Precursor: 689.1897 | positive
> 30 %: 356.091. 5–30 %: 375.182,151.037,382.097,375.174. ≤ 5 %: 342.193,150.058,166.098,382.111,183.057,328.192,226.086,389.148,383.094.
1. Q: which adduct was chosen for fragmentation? [2M+Na]+
2. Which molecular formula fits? C17H16FNO5
3. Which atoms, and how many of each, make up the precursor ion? C34H32F2N2NaO10+
4. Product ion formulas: 356.091 C17H16FNNaO5+; 151.037 C6H8NaO3+
5. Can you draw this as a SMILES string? O=C(O)CC1(NC(=O)c2ccc(-c3ccc(F)cc3)o2)CCOC1
6. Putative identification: 2-{3-[5-(4-fluorophenyl)furan-2-amido]oxolan-3-yl}acetic acid
7. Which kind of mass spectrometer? Bruker timsTOF Pro 2
8. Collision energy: 60 eV
9. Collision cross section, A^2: 253.6
